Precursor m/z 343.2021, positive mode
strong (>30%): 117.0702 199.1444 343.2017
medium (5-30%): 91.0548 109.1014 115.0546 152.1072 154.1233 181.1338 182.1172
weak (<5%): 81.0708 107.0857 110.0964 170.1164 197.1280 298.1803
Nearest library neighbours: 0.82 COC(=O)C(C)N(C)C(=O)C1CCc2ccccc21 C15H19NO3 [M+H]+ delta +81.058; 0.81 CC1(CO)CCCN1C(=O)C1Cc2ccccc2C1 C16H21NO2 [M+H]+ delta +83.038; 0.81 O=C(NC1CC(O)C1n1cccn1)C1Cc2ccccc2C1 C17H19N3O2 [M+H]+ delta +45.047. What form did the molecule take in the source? [M+H]+. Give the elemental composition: C20H26N2O3. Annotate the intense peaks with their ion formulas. 199.1444 C10H19N2O2+, 154.1233 C9H16NO+, 117.0702 C9H9+, 115.0546 C9H7+, 91.0548 C7H7+. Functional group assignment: amide; benzene ring; piperidine. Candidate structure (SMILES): NC(=O)C1CCC(C2CCN(C(=O)C3Cc4ccccc4C3)CC2)O1. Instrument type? Bruker timsTOF Pro 2. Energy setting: stepped 20/40/60 eV. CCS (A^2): 180.9.
